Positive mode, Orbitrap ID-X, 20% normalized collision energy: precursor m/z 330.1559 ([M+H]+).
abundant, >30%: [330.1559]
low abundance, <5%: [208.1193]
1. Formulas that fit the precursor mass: C16H19N5O3 (-0.5 ppm), C13H23ClF3N3O (+1.4 ppm), C11H22F3N5OS (-3.3 ppm); 20 CHNOPSFCl formulas within 5 ppm
2. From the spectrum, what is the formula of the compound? C16H19N5O3
3. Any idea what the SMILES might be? Nc1nc(N2CCOCC2)nc(N)c1Cc1ccc2c(c1)OCO2
